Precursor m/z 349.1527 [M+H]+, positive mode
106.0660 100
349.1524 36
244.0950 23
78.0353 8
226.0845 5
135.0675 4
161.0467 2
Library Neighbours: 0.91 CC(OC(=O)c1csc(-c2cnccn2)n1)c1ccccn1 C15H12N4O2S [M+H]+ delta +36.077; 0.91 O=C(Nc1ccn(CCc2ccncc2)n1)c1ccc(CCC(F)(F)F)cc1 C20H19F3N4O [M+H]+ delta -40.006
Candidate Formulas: C11H21ClF4N6 (+0.5 ppm), C17H16N8O (+2.1 ppm), C13H24N4O5S (-3.8 ppm), C9H23F2N6O4P (-9.3 ppm), C10H23ClF2N6O3 (-9.8 ppm); 67 CHNOPSFCl formulas within 10 ppm
Formula: C17H16N8O
Fragments: 244.0950 C10H10N7O+; 226.0845 C10H8N7+; 135.0675 C6H7N4+; 106.0660 C7H8N+; 78.0353 C5H4N+
Groups: amide; pyridine; pyrazole; pyrimidine
Smiles: c1cc(NC(=O)c2nc3nccc(C)n3n2)nn1CCc1ccccn1
Instrument: Bruker timsTOF Pro 2
Collision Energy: stepped 20/40/60 eV
Ccs: 183.9
